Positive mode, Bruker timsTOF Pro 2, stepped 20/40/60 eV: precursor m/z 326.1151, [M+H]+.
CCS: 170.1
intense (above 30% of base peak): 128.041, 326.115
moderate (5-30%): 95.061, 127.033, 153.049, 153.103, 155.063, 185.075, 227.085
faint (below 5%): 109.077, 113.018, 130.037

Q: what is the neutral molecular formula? C12H18F3N3O2S
Which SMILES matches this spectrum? COCCn1c(SCC(=O)NCC(F)(F)F)nc(C)c1C
